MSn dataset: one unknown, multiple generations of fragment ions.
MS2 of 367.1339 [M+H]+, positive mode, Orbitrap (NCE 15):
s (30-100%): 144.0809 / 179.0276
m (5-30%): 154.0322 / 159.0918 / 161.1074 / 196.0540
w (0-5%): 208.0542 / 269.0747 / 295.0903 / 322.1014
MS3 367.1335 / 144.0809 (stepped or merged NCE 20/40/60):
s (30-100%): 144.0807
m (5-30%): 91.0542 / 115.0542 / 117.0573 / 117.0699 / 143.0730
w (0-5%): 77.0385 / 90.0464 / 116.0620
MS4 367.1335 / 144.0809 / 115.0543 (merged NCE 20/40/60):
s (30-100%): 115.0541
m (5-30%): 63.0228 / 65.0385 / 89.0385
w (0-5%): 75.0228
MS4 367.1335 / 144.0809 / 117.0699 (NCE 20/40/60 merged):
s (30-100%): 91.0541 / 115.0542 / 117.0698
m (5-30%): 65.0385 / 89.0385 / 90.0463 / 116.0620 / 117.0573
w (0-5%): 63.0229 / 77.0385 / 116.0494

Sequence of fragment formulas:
C18H19N6OS+, minus C8H9N5OS gives C10H10N+, minus CH3N gives C9H7+
C18H19N6OS+, minus C8H9N5OS gives C10H10N+, minus CHN gives C9H9+
FORMULA: C18H18N6OS
SMILES: c1(C(=O)NCCc2c[nH]c3ccccc23)c(-n2cnnn2)sc(C)c1C
